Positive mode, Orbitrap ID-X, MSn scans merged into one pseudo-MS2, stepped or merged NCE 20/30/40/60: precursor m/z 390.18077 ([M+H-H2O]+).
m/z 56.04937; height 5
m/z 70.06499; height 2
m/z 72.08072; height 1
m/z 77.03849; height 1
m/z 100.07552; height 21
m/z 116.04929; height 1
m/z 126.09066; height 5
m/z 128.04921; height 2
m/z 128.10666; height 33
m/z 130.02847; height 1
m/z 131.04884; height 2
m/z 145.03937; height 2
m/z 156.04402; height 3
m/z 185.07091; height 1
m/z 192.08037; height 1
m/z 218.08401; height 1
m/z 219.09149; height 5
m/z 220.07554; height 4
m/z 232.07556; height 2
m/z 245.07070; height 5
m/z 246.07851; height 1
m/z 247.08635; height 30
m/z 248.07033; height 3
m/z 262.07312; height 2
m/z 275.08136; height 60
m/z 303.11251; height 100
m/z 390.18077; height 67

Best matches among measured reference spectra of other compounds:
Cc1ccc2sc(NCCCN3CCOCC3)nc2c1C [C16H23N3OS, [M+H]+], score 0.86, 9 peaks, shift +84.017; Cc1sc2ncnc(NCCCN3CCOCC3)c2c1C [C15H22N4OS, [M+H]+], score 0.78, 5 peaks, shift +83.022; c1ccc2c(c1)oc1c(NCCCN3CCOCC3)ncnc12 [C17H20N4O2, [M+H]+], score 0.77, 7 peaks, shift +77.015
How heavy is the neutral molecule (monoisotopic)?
407.1845
Q: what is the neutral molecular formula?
C23H25N3O4
Exercise: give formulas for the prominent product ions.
303.11251 C19H15N2O2+, 275.08136 C17H11N2O2+, 128.10666 C7H14NO+
Elucidated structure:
c1ccc(NC(=O)c2cc3ccccc3o2)c(C(=O)NCCCN2CCOCC2)c1
Identity:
N-(2-{[3-(morpholin-4-yl)propyl]carbamoyl}phenyl)-1-benzofuran-2-carboxamide
